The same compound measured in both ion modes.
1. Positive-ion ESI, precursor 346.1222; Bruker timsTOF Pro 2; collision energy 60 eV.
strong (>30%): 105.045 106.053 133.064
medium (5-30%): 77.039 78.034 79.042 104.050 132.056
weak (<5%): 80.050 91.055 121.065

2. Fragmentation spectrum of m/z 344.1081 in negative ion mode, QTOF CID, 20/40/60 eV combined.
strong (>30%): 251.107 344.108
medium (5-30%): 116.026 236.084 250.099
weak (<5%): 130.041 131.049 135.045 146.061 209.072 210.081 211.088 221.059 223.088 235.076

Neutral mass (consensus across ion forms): 345.1149 from 346.1222 as [M+H]+; 345.1154 from 344.1081 as [M-H]-
{"formula": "C17H19N3O3S", "fragments": "from the [M-H]- precursor, 131.049 C9H7O-; 130.041 C7H4N3-", "smiles": "CCOc1cc(C)c(S(=O)(=O)Nc2ccc3cn[nH]c3c2)cc1C", "name": "4-ethoxy-N-(1H-indazol-6-yl)-2,5-dimethylbenzene-1-sulfonamide"}
